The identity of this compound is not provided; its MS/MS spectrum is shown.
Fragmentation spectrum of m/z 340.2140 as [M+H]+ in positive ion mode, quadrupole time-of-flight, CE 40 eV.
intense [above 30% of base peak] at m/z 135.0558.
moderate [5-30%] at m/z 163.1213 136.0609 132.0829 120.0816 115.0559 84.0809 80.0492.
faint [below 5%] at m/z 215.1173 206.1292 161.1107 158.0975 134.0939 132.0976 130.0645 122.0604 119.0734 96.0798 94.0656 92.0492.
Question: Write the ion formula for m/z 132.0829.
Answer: C9H10N+
Question: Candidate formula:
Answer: C19H25N5O
Question: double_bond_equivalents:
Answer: 10
Question: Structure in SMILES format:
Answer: c1(C)ccc(NC(=O)N(C)CC2CCN(C)C2c2cccnc2)cn1
